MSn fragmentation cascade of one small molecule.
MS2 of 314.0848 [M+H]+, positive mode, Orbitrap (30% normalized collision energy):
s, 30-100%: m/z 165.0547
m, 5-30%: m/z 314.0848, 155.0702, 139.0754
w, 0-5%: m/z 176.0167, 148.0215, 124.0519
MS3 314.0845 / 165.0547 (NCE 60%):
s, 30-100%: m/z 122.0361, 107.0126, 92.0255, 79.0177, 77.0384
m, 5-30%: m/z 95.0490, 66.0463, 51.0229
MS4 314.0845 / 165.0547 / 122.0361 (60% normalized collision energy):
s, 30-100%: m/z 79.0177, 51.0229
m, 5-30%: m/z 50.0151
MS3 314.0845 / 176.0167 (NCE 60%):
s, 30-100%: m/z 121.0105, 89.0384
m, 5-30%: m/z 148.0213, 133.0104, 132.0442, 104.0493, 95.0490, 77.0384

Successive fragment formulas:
C17H16NO3S+, minus C8H7NS gives C9H9O3+, minus C2H3O gives C7H6O2+
C17H16NO3S+, minus C8H10O2 gives C9H6NOS+
Formula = C17H15NO3S
Smiles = COc1cc(OC)cc(C(=O)Nc2ccc3sccc3c2)c1
